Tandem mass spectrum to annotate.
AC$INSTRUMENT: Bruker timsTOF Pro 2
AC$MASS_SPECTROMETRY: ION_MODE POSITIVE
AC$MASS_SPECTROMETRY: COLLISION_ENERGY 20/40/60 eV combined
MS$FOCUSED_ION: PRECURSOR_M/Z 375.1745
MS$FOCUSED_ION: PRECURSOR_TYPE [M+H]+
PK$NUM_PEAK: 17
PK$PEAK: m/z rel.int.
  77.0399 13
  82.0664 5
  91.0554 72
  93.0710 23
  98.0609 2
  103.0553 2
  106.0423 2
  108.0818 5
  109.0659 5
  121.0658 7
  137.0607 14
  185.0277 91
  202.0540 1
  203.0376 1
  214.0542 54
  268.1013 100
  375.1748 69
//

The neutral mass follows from [M+H]+ as 375.1745 - 1.0073 = 374.1672 Da.
Accurate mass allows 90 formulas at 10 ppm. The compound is C20H26N2O3S (+2.2 ppm, 9 rings plus double bonds).
The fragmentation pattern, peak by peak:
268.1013 C13H18NO3S+, loss of C7H9N
214.0542 C9H12NO3S+, loss of C11H15N
185.0277 C8H9O3S+, loss of C12H18N2
121.0658 C8H9O+, loss of C12H18N2O2S
109.0659 C7H9O+, loss of C13H18N2O2S
108.0818 C7H10N+, loss of C13H17NO3S
93.0710 C7H9+, loss of C13H18N2O3S
91.0554 C7H7+, loss of C13H20N2O3S
77.0399 C6H5+, loss of C14H22N2O3S; phenyl
Here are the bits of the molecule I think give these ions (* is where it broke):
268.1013 *C1CCN(S(=O)(=O)c2cc(C)ccc2OC)CC1
185.0277 *S(=O)(=O)c1cc(C)ccc1OC
121.0658 *c1cc(C)ccc1OC
108.0818 *Nc1cccc(C)c1
Which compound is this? 1-(2-methoxy-5-methylbenzenesulfonyl)-N-(3-methylphenyl)piperidin-4-amine, C20H26N2O3S, SMILES COc1ccc(C)cc1S(=O)(=O)N1CCC(Nc2cccc(C)c2)CC1.
